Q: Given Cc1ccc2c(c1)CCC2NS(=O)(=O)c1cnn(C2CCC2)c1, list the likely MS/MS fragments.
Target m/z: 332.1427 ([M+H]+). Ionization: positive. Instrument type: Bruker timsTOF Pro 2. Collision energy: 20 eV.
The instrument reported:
202.065 100
148.018 60
131.086 48 C10H11+
332.143 37 C17H22N3O2S+
130.991 10 C3H3N2O2S+
160.018 7
204.062 6
185.133 5
150.015 4
